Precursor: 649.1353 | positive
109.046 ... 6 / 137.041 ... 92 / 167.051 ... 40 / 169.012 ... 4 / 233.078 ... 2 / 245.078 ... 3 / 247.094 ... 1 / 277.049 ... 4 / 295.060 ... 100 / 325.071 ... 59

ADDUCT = [2M+H]+
FORMULA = C16H14F2O3S
FRAGMENTS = 295.060 C15H13F2O2S+, 277.049 C15H11F2OS+, 169.012 C8H6FOS+
GROUPS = benzene ring, aryl fluoride
SMILES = c1c(F)cc(CS(=O)Cc2cccc(F)c2)c2c1COCO2
INSTRUMENT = Bruker timsTOF Pro 2
COLLISION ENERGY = 20/40/60 eV combined
CCS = 234.6
